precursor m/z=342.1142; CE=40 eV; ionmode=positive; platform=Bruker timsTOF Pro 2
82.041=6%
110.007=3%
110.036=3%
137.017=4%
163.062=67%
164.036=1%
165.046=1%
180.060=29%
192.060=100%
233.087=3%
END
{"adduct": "[M+H]+", "neutral_mass": "341.1059", "formula": "C15H15N7OS", "smiles": "c1(=O)[nH]ccn2c(CCNc3nc(CC)nc4sccc34)nnc12"}
